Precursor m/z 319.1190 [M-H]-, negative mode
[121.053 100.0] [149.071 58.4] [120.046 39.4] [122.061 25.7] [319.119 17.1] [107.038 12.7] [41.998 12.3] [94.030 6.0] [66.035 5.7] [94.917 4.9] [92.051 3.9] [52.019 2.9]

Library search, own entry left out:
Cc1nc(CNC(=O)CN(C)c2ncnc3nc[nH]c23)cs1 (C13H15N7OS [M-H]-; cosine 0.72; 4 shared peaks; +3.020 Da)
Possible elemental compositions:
C15H22F2O3S (+1.6 ppm), C18H16N4O2 (-3.3 ppm), C10H23ClF2N4OS (+4.2 ppm), C16H15F3N4 (+4.4 ppm); 27 CHNOPSFCl formulas within 5 ppm
Formula:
C18H16N4O2
Assign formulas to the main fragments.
121.053 C7H7NO-, 120.046 C7H6NO-, 107.038 C6H5NO-, 94.030 C5H4NO-, 41.998 CNO-
Annotated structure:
O=C(Cn1nc(C2CC2)ccc1=O)Nc1cccc2ncccc12
MS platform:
Orbitrap ID-X, MSn scans merged into one pseudo-MS2
Energy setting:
stepped or merged NCE 20/30/40/60
